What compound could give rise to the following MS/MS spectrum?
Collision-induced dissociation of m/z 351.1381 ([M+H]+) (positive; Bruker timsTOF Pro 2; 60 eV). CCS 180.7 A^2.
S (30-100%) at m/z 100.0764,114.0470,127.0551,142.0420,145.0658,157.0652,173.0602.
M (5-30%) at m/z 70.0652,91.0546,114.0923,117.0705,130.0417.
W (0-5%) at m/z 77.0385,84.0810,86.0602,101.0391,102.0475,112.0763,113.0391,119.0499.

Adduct [M+H]+ -> M = 351.1381 - 1.0073 = 350.1308 Da
Mass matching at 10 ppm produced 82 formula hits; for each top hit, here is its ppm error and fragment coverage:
C18H18N6S -1.5 ppm, 100%
C15H16F2N6O2 +1.6 ppm, 100%
C17H22N2O4S +2.3 ppm, 100%
C20H19ClN4 +2.9 ppm, 100%
Equally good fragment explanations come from C17H22N2O4S and C18H18N6S. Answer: C17H22N2O4S, with +2.3 ppm error and RDBE 8.
Fragment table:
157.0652 C11H9O+, loss of C6H14N2O3S
145.0658 C10H9O+, loss of C7H14N2O3S
142.0420 C10H6O+, loss of C7H17N2O3S
127.0551 C10H7+, loss of C7H16N2O4S
117.0705 C9H9+, loss of C8H14N2O4S
114.0923 C6H12NO+, loss of C11H11NO3S
114.0470 C9H6+, loss of C8H17N2O4S
100.0764 C5H10NO+, loss of C12H13NO3S; methylene-morpholinium
70.0652 C4H8N+, loss of C13H15NO4S
Q: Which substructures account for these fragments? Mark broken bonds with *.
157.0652 *c1ccc(OC)c2ccccc12
145.0658 *Oc1ccc(*)c2ccccc12
142.0420 *Oc1ccc(*)c2ccccc12
127.0551 *c1ccc(*)c2ccccc12
Result: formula C17H22N2O4S, SMILES COc1ccc(S(=O)(=O)NCCN2CCOCC2)c2ccccc12
